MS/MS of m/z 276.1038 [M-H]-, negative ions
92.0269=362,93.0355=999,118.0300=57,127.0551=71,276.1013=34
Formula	C18H15NO2
Fragments	127.0551 C10H7-, 93.0355 C6H5O-, 92.0269 C6H4O-
Name	3-hydroxy-N-[(naphthalen-2-yl)methyl]benzamide
Smiles	O=C(NCc1ccc2ccccc2c1)c1cccc(O)c1
Instrument	Bruker timsTOF Pro 2
Collision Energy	40 eV
Ccs	177.3
